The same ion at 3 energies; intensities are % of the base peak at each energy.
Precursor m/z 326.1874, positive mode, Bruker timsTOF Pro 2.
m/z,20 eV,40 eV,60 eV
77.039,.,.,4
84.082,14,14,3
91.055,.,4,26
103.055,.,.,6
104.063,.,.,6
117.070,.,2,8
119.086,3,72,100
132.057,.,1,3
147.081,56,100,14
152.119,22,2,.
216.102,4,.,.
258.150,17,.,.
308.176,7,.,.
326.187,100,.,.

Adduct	[M+H-NH3]+
Fragments	152.119 C8H14N3+, 91.055 C7H7+, 84.082 C5H10N+
Formula	C19H26N4O2
Smiles	Cc1nn(C)c(C)c1C1OCCC1CNCc1cccc(C(N)=O)c1
Name	3-[({[(2S,3R)-2-(1,3,5-trimethyl-1H-pyrazol-4-yl)oxolan-3-yl]methyl}amino)methyl]benzamide
